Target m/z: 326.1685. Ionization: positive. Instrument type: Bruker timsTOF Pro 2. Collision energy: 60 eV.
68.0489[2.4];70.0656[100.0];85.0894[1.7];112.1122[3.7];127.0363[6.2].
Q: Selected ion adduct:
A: [M+H]+
Q: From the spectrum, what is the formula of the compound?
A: C16H21F2N3O2
Q: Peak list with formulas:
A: 127.0363 C7H5F2+; 70.0656 C4H8N+
Q: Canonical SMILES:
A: Fc1ccc(C(C)CNC(=O)N2CCCC2C(=O)NC)cc1F
